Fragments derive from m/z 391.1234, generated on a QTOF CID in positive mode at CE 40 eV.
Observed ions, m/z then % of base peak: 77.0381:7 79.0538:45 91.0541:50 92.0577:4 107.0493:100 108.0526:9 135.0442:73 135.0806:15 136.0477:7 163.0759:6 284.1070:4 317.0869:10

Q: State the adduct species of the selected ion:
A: [M+H]+
Q: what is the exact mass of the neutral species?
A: 390.1150
Q: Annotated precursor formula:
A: C21H19N4O2S+
Q: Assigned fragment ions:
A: 135.0442 C8H7O2+, 107.0493 C7H7O+, 91.0541 C7H7+
Q: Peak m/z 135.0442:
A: C8H7O2+
Q: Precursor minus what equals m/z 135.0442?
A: C13H12N4S
Q: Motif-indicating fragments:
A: 91.0541 = benzyl/tropylium; 77.0381 = phenyl
Q: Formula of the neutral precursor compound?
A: C21H18N4O2S
Q: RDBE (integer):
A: 15
Q: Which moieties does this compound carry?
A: ester; thioether; benzene ring; pyrazole; pyrimidine
Q: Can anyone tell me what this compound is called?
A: ethyl 2-phenyl-2-({1-phenyl-1H-pyrazolo[3,4-d]pyrimidin-4-yl}sulfanyl)acetate
Q: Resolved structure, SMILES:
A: CCOC(=O)C(Sc1ncnc2c1cnn2-c1ccccc1)c1ccccc1
